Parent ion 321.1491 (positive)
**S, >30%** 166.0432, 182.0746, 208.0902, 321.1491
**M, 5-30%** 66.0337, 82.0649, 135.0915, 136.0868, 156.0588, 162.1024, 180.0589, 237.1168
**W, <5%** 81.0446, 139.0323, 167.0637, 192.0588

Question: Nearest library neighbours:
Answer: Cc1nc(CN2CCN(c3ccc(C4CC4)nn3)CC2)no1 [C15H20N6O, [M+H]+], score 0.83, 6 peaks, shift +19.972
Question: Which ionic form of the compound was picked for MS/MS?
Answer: [M+H]+
Question: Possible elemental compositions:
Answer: C14H20N6OS (-0.3 ppm), C13H22ClFN4O2 (+0.9 ppm), C21H20O3 (+1.8 ppm), C9H23F2N4O4P (-2.1 ppm); 21 CHNOPSFCl formulas within 5 ppm
Question: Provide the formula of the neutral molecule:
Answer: C14H20N6OS
Question: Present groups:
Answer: tertiary amine; thioether; piperazine; pyrimidine
Question: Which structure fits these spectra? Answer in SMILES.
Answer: CSc1ncc(C)c(N2CCN(Cc3noc(C)n3)CC2)n1
Question: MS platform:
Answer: Orbitrap ID-X, MSn scans merged into one pseudo-MS2
Question: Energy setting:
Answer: merged NCE 20/30/40/60
